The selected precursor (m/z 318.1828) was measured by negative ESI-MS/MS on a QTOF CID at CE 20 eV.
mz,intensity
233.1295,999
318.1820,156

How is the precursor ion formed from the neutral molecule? [M-H]-
Formulas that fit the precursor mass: C10H25N9OS (-0.6 ppm), C17H25N3O3 (+1.5 ppm), C14H26FN3O4 (-2.1 ppm), C11H26N7O2P (+4.8 ppm), C15H24F3N3O (+9.2 ppm); 17 CHNOPSFCl formulas within 10 ppm
Write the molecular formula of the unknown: C17H25N3O3
Annotated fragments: 233.1295 C13H17N2O2-
Notes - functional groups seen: amide, urea, benzene ring, morpholine
Structure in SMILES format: CC(C)NC(=O)Nc1ccc(C(=O)N2CCOCC2(C)C)cc1
Name: 1-[4-(3,3-dimethylmorpholine-4-carbonyl)phenyl]-3-(propan-2-yl)urea
